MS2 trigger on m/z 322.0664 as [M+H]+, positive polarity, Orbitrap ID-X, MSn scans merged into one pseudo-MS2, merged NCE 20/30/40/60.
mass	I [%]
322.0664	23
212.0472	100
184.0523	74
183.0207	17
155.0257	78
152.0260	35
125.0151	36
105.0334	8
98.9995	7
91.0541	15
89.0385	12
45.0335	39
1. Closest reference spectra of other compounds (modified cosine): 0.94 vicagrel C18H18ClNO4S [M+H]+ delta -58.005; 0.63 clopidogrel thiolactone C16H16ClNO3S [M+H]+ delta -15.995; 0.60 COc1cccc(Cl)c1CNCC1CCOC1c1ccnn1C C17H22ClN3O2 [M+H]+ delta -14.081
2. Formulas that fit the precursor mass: C16H16ClNO2S (+0.3 ppm), C15H16NO3PS (+0.8 ppm), C11H19ClF3NS2 (-2.6 ppm), C10H16F4NO2PS (+4.9 ppm); 36 CHNOPSFCl formulas within 5 ppm
3. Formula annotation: C16H16ClNO2S
4. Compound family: Organic acids and derivatives > Carboxylic acids and derivatives > Amino acids, peptides, and analogues
5. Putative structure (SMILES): COC(=O)C(c1ccccc1Cl)N1CCc2ccsc2C1
